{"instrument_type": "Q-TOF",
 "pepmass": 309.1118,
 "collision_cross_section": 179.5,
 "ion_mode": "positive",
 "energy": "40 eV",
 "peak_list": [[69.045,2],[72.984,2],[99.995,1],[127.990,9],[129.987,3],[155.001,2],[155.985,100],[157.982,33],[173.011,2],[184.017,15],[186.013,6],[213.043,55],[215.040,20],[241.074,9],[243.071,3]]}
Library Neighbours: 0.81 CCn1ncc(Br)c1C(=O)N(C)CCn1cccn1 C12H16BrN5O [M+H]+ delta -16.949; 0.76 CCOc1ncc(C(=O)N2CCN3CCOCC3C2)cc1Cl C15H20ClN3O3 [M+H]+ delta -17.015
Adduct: [M+H]+
Formula: C14H17ClN4O2
Smiles: CCOc1ncc(C(=O)NC(C)Cn2ccnc2)cc1Cl
